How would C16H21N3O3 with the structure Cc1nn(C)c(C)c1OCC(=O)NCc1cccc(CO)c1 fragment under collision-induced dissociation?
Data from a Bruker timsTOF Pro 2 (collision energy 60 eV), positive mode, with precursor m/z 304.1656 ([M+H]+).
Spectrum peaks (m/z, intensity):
MZ = { 77.039, 79.055, 82.066, 91.055, 93.070, 97.077, 103.055, 104.062, 105.070, 109.076, 115.055, 118.066, 119.050, 121.065, 125.071, 127.087 };
I = { 97, 32, 4, 49, 7, 14, 47, 21, 100, 7, 6, 4, 4, 66, 19, 20 };
ann = ["C6H5+", "C6H7+", "", "C7H7+", "C7H9+", "C5H9N2+", "C8H7+", "C8H8+", "C8H9+", "C6H9N2+", "", "C8H8N+", "C8H7O+", "C8H9O+", "C6H9N2O+", "C6H11N2O+"]
CCS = 160.2
